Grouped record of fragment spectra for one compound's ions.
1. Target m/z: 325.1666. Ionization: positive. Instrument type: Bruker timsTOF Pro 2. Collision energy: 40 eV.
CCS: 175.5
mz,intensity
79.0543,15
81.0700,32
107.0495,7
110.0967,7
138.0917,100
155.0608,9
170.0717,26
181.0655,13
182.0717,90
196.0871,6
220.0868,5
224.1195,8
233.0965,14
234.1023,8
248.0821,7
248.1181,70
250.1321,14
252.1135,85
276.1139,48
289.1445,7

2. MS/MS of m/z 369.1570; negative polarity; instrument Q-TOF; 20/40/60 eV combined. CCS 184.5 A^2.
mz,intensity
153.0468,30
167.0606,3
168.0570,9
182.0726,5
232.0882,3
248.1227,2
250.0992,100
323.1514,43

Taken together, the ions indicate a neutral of 324.1593 from 325.1666 as [M+H]+; 324.1588 from 369.1570 as [M+HCOO]-.
{"formula": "C18H20N4O2", "fragments": "from the [M+H]+ precursor, 276.1139 C17H14N3O+; 252.1135 C15H14N3O+; 248.1181 C16H14N3+; 182.0717 C11H8N3+; 138.0917 C8H12NO+", "smiles": "c1cccc2ncc(C#N)c(N3CCCC(O)(CC(=O)NC)C3)c12"}
